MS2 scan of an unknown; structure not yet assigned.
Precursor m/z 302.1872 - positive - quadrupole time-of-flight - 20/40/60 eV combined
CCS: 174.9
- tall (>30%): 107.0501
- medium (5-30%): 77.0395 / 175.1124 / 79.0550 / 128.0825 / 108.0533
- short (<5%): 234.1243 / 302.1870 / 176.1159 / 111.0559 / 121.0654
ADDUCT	[M+H]+
NEUTRAL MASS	301.1790
PRECURSOR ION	C17H24N3O2+
FRAGMENTS	234.1243 C12H16N3O2+; 175.1124 C12H15O+; 128.0825 C5H10N3O+; 107.0501 C7H7O+; 79.0550 C6H7+; 77.0395 C6H5+
DIAGNOSTIC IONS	77.0395 = phenyl
FORMULA	C17H23N3O2
RDBE	8
GROUPS	aniline nitrogen, benzene ring
SMILES	C1CCC(Oc2ccccc2CNc2nnc(CCC)o2)C1
